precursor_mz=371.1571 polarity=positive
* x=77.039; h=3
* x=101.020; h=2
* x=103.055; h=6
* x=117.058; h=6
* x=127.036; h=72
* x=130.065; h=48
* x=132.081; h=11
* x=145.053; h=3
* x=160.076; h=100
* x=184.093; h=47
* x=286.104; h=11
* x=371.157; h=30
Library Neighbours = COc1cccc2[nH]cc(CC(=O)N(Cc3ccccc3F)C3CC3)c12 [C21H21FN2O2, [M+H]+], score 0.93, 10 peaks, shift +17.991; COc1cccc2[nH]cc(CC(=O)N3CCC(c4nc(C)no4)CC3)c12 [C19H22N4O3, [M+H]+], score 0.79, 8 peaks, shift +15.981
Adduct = [M+H]+
Formula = C21H20F2N2O2
Fragments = 184.093 C10H12F2N+, 160.076 C10H10NO+, 132.081 C9H10N+, 130.065 C9H8N+, 127.036 C7H5F2+
Smiles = COc1cccc2[nH]cc(CC(=O)N(Cc3ccc(F)cc3F)C3CC3)c12
Instrument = Bruker timsTOF Pro 2
Collision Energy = 20/40/60 eV combined
Ccs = 181.0
